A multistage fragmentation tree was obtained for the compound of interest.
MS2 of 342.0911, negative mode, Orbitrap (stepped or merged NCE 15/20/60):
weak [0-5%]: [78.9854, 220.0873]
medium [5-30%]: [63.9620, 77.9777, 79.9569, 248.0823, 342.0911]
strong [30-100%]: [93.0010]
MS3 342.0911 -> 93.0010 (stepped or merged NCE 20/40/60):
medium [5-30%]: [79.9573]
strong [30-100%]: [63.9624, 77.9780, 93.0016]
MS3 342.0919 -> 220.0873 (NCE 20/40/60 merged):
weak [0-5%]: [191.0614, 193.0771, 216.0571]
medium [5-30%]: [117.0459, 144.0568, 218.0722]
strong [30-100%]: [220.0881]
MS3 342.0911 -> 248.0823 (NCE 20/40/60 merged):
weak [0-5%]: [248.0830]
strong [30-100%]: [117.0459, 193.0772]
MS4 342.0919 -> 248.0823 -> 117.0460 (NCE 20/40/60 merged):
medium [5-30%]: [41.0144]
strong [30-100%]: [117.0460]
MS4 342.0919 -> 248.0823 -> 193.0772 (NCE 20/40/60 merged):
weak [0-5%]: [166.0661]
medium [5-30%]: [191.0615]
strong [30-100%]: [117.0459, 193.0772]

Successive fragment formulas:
C17H16N3O3S- -(C15H11N3O)-> C2H5O2S-
C17H16N3O3S- -(C3H6O3S)-> C14H10N3-
C17H16N3O3S- -(C2H6O2S)-> C15H10N3O- -(C8H5NO)-> C7H5N2-
C17H16N3O3S- -(C2H6O2S)-> C15H10N3O- -(C2HNO)-> C13H9N2-
Ionization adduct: [M-H]-. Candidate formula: C17H17N3O3S. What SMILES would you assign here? CS(=O)(=O)CC(=O)NCc1ccc(-n2cnc3ccccc32)cc1.
